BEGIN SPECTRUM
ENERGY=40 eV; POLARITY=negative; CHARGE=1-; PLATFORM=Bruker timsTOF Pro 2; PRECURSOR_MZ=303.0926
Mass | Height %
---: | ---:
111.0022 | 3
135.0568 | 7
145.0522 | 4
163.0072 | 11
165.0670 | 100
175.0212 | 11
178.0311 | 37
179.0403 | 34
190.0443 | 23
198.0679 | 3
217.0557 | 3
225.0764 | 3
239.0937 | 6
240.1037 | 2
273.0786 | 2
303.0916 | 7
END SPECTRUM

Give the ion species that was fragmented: [M-H]-. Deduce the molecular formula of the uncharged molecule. C14H16N4O2S. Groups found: amide; pyrazole; thiazole. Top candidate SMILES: Cn1cc(-c2csc(NC(=O)C3CC34CCOC4)n2)cn1.
